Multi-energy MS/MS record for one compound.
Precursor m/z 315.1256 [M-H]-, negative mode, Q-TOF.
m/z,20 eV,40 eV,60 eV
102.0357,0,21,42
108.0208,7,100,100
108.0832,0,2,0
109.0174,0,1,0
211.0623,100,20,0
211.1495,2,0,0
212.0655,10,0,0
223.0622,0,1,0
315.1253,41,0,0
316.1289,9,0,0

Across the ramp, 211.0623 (C11H7N4O-) is the base peak at the low end and 108.0208 (C4H2N3O-) at the high end.
Based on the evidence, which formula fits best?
C19H16N4O
SMILES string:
N#Cc1ccc(C(=O)Nc2ccnn2CCc2ccccc2)cc1
